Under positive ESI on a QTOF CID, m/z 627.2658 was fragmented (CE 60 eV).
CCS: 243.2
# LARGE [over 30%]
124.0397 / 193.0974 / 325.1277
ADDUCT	[2M+Na]+
NEUTRAL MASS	302.1379
FORMULA	C15H18N4O3
PRECURSOR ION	C30H36N8NaO6+
FRAGMENTS	325.1277 C15H18N4NaO3+; 193.0974 C10H13N2O2+; 124.0397 C6H6NO2+
NAME	5-cyclopropyl-3-[1-(5-ethyl-1,3-oxazole-4-carbonyl)pyrrolidin-2-yl]-1,2,4-oxadiazole
SMILES	CCc1ocnc1C(=O)N1CCCC1c1noc(C2CC2)n1
